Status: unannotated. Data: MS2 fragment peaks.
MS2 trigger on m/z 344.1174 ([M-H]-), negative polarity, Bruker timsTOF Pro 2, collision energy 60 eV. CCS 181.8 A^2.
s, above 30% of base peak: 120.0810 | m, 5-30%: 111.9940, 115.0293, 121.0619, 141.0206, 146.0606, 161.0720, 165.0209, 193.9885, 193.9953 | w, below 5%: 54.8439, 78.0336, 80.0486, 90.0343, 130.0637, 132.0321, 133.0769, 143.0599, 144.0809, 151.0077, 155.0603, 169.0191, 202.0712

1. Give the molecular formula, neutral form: C18H20ClN3O2
2. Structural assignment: CCN(CC(=O)Nc1c(C)cccc1C)C(=O)c1ccc(Cl)cn1
